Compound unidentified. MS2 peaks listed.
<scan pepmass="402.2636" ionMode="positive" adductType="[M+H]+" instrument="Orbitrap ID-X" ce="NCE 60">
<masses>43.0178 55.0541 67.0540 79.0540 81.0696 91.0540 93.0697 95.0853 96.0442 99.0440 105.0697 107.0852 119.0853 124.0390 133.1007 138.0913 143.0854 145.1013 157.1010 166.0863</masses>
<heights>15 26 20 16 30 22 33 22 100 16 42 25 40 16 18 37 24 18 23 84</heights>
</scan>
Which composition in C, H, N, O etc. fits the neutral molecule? C24H35NO4. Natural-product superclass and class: Alkaloids; Pseudoalkaloids; Cytochalasan alkaloids. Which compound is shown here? Aspochalasin D. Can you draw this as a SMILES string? CC1=CC2C=C(C)C(C)C3C(CC(C)C)NC(=O)C23C(=O)C=CC(O)C(O)CC1. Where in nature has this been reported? Aspergillus microcysticus, Aspergillus flavipes and others.
